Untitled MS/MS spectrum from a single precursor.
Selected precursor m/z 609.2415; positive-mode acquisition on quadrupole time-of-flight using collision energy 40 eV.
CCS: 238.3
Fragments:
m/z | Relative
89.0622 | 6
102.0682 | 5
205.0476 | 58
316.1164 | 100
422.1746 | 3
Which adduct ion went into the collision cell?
[2M+Na]+
Monoisotopic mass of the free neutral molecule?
293.1263
Parent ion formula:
C30H38N2NaO10+
Which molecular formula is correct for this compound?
C15H19NO5
From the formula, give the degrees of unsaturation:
7
Substructures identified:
carboxylic acid, amide, methoxy, benzene ring
Proposed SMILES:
COc1ccccc1OCC(=O)NC1(C(=O)O)CCCC1
